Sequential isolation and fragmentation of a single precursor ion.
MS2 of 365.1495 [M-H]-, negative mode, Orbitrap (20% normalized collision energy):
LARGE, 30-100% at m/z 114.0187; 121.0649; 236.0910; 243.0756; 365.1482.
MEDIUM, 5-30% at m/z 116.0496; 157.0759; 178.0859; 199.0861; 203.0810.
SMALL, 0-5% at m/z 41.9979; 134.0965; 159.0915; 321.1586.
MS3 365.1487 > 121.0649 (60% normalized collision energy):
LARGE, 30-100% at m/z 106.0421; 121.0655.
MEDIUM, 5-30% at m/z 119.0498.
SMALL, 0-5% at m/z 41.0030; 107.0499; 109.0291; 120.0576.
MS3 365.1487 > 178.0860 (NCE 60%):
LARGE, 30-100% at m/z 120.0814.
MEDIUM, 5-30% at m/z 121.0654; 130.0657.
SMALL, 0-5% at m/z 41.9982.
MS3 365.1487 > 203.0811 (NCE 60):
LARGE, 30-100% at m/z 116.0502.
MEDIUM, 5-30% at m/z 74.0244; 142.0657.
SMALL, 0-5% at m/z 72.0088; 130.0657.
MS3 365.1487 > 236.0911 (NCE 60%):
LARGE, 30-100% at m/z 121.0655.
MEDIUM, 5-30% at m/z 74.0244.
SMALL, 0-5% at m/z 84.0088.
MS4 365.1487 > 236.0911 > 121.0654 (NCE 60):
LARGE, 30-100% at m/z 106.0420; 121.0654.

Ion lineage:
C21H21N2O4- -(C11H9NO2)-> C10H12NO2-
C21H21N2O4- -(C10H10O2)-> C11H11N2O2-
C21H21N2O4- -(C9H7N)-> C12H14NO4- -(C4H5NO3)-> C8H9O-
- Candidate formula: C21H22N2O4
- Propose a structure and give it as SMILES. Cc1ccc(C)c(OCC(=O)NC(Cc2c[nH]c3ccccc23)C(=O)O)c1
- Compound: 2-[2-(2,5-dimethylphenoxy)acetamido]-3-(1H-indol-3-yl)propanoicacid
